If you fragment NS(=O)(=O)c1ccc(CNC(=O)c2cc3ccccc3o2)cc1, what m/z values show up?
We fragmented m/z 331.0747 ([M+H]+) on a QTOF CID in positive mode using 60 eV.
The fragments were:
77.039 32 C6H5+
79.055 8 C6H7+
89.039 34 C7H5+
100.997 14
106.066 100 C7H8N+
107.050 35
128.992 7
130.066 4 C9H8N+
145.029 73 C9H5O2+
156.987 7
178.077 5
